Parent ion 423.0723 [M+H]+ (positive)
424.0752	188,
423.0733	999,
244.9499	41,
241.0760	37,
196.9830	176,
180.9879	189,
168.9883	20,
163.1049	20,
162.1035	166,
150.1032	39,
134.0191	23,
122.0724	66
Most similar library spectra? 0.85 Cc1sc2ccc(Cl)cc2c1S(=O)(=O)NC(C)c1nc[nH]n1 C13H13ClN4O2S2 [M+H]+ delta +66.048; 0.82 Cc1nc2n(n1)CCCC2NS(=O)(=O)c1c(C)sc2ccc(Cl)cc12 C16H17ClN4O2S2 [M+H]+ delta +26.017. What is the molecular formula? C18H19ClN4O2S2. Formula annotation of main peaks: 244.9499 C9H6ClO2S2+, 180.9879 C9H6ClS+, 150.1032 C8H12N3+. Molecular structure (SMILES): N(Cc1nnc(C2CC2)n1C1CC1)S(=O)(=O)c1c(C)sc2ccc(Cl)cc12. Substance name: 5-chloro-N-[(4,5-dicyclopropyl-4H-1,2,4-triazol-3-yl)methyl]-2-methyl-1-benzothiophene-3-sulfonamide. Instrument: Bruker timsTOF Pro 2. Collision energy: 20/40/60 eV combined. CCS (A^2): 190.4.
